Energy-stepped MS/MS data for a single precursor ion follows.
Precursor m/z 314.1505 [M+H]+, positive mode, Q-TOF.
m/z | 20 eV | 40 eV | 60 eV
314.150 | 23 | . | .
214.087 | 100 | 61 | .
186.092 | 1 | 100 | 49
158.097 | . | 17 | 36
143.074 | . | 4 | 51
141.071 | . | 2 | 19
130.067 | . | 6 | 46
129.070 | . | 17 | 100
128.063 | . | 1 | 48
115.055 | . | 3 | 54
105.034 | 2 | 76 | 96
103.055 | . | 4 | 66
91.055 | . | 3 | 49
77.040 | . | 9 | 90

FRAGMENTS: 214.087 C13H12NO2+; 186.092 C12H12NO+; 158.097 C11H12N+; 143.074 C10H9N+; 130.067 C9H8N+; 77.040 C6H5+
FORMULA: C17H19N3O3
SMILES: O=C1CN(C(=O)CCCc2ncc(-c3ccccc3)o2)CCN1
